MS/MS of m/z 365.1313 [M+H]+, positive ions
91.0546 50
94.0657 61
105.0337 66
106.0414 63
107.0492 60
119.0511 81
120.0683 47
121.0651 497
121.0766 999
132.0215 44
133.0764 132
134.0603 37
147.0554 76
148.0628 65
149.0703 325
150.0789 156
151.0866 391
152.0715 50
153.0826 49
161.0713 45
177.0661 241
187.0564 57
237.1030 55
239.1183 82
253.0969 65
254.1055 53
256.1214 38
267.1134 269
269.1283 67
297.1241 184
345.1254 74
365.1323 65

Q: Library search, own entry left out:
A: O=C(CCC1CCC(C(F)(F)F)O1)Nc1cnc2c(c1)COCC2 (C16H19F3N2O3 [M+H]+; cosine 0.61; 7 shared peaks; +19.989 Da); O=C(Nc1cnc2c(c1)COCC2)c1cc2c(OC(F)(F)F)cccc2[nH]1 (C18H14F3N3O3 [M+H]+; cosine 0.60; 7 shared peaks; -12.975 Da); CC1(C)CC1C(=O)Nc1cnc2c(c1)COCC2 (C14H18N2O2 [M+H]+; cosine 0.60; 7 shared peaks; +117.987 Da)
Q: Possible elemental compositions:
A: C13H21F5N2O2S (-1.0 ppm), C18H18F2N2O4 (+1.5 ppm), C19H14F2N6 (-2.1 ppm), C15H18FN6O2P (+7.5 ppm), C15H22F2N2O4S (-7.7 ppm); 113 CHNOPSFCl formulas within 10 ppm
Q: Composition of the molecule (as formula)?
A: C18H18F2N2O4
Q: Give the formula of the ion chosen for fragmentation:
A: C18H19F2N2O4+
Q: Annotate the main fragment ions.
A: 267.1134 C16H15N2O2+, 177.0661 C9H9N2O2+, 151.0866 C8H11N2O+, 150.0789 C8H10N2O+, 149.0703 C8H9N2O+, 133.0764 C8H9N2+, 121.0766 C7H9N2+, 121.0651 C8H9O+
Q: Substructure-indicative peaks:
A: 121.0651 = methoxybenzyl
Q: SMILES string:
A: COc1ccc(CC(=O)Nc2cnc3c(c2)COCC3)cc1OC(F)F
Q: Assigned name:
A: 2-[3-(difluoromethoxy)-4-methoxyphenyl]-N-{5H,7H,8H-pyrano[4,3-b]pyridin-3-yl}acetamide
Q: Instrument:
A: Bruker timsTOF Pro 2
Q: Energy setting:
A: 40 eV
Q: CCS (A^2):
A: 186.6
